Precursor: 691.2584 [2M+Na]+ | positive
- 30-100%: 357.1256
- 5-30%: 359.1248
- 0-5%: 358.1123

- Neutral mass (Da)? 334.1351
- Which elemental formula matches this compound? C17H22N2O3S
- Instrument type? Bruker timsTOF Pro 2
- Energy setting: 60 eV
- Collision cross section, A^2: 262.9
